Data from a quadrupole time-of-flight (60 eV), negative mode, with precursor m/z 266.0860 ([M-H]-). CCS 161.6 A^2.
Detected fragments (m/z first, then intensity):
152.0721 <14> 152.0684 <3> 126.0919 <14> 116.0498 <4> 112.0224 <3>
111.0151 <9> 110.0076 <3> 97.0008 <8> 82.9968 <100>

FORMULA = C13H17NO3S
SMILES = O=C(O)C1CCCC(C(=O)NCc2ccsc2)C1
